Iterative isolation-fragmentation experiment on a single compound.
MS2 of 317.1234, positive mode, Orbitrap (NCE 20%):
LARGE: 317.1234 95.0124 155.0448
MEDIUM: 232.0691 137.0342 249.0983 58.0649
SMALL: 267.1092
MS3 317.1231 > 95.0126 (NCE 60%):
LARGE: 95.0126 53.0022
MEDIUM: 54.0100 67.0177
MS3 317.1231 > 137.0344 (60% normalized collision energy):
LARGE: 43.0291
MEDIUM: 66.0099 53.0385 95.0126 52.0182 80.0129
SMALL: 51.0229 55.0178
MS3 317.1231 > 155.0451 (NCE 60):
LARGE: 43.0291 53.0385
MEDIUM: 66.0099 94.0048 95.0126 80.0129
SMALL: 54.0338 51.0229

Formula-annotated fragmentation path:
C15H17N4O4+ -(C10H14N4O2)-> C5H3O2+
C15H17N4O4+ -(C9H12N2O2)-> C6H5N2O2+
{"adduct": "[M+H]+", "formula": "C15H16N4O4", "smiles": "Cn1nc(C(=O)N2CCN(C(=O)c3ccco3)CC2)ccc1=O"}
